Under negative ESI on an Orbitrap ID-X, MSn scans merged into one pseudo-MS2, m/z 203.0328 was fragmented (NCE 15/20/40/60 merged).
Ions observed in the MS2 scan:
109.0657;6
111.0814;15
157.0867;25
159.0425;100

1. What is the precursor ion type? [M-H]-
2. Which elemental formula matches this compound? C9H7F3O2
3. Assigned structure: OC(=O)Cc1ccc(C(F)(F)F)cc1
